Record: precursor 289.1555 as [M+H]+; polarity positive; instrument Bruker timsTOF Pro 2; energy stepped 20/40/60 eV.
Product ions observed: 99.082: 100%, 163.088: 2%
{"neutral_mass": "288.1474", "formula": "C16H20N2O3", "groups": "methoxy; benzene ring", "smiles": "COc1cc(C)cc(-c2noc(C3(C)CCCCO3)n2)c1"}
